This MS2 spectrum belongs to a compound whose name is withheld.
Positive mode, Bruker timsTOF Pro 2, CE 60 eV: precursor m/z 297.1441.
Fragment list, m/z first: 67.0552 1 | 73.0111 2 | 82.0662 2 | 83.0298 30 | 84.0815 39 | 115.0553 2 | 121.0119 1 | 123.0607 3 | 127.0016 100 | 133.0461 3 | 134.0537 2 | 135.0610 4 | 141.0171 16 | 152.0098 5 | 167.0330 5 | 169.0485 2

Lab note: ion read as [M+H]+, so M = 297.1441 - 1.0073 = 296.1368 Da.
Accurate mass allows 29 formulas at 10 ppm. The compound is C15H21FN2OS (+3.2 ppm, 6 rings plus double bonds).
Assign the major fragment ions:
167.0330 C9H8FS+, loss of C6H14N2O
152.0098 C8H5FS+, loss of C7H17N2O
141.0171 C7H6FS+, loss of C8H16N2O
127.0016 C6H4FS+, loss of C9H18N2O
84.0815 C5H10N+, loss of C10H12FNOS; tetrahydropyridinium (piperidine type)
Likely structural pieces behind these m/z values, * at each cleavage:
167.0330 *C(C)CSc1ccc(F)cc1
152.0098 *C(*)CSc1ccc(F)cc1
141.0171 *CSc1ccc(F)cc1
127.0016 *Sc1ccc(F)cc1
The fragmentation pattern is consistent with c1(SCC(C)C(=O)NC2CCCNC2)ccc(F)cc1, formula C15H21FN2OS.
